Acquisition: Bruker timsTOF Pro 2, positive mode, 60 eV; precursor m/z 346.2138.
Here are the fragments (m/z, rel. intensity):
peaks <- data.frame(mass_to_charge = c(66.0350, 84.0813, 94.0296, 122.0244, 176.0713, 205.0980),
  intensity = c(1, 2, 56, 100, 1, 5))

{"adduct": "[M+H]+", "formula": "C19H27N3O3", "smiles": "CNC(=O)C1CCCCN1C(=O)c1ccnc(OC2CCCCC2)c1"}
